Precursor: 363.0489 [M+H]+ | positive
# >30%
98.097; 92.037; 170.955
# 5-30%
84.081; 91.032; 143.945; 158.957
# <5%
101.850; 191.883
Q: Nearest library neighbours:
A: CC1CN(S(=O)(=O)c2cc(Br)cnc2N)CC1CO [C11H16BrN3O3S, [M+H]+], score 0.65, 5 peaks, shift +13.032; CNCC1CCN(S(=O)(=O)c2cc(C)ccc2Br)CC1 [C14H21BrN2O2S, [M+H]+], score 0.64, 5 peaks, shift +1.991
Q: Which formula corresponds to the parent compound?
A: C12H19BrN4O2S
Q: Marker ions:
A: 84.081 = tetrahydropyridinium (piperidine type)
Q: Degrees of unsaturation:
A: 5
Q: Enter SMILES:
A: CNCC1CCN(S(=O)(=O)c2cc(Br)cnc2N)CC1
Q: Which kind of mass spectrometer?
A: Bruker timsTOF Pro 2
Q: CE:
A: 60 eV
Q: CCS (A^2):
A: 173.5
